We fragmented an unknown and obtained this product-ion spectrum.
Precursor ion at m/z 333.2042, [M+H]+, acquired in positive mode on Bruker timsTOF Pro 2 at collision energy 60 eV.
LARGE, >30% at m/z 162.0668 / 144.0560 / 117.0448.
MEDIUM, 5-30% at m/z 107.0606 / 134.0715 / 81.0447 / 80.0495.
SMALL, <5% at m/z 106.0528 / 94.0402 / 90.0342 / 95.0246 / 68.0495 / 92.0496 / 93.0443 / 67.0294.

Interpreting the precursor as [M+H]+ gives M = 333.2042 - 1.0073, i.e. 332.1969 Da.
Got 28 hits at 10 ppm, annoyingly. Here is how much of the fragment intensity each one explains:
C16H24N6O2 +2.6 ppm, 100%
C20H28O4 -5.5 ppm, 59%
C21H24N4 -9.6 ppm, 69%
Anyone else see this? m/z 162.0668 fits C8H8N3O+ from C16H24N6O2 but nothing from C21H24N4.
C16H24N6O2 explains the most fragment signal, so it is taken as the formula (+2.6 ppm, 8 rings plus double bonds).
Formulas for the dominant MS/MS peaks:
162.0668 C8H8N3O+, loss of C8H17N3O
144.0560 C8H6N3+, loss of C8H19N3O2
134.0715 C7H8N3+, loss of C9H17N3O2
117.0448 C7H5N2+, loss of C9H20N4O2
107.0606 C6H7N2+, loss of C10H18N4O2
106.0528 C6H6N2+, loss of C10H19N4O2
94.0402 C4H4N3+, loss of C12H21N3O2
81.0447 C4H5N2+, loss of C12H20N4O2
80.0495 C5H6N+, loss of C11H19N5O2
Match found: C16H24N6O2 / COC1CC(c2nncn2C)N(c2cncc(OCC(C)C)n2)C1
Spatial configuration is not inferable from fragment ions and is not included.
